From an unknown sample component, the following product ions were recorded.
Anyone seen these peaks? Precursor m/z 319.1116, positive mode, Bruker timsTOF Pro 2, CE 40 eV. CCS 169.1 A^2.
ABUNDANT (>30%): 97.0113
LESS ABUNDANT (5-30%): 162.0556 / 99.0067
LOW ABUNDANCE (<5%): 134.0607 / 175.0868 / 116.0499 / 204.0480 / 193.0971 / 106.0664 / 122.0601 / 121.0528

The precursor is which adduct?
[M+H]+
Empirical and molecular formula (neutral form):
C16H18N2O3S
Translate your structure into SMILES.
CC(=O)Nc1ccccc1OCC(=O)N(C)Cc1cccs1
